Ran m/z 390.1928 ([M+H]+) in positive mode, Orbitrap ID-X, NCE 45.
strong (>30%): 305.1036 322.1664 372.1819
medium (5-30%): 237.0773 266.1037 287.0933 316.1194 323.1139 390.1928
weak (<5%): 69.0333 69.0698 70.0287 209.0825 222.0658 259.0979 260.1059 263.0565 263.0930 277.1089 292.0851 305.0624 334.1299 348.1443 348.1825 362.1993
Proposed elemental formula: C22H23N5O2. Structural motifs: amide, benzene ring, pyridine. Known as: Solcitinib. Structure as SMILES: CC1(C)CN(C(=O)c2ccc(-c3cccc4nc(NC(=O)C5CC5)nn34)cc2)C1.
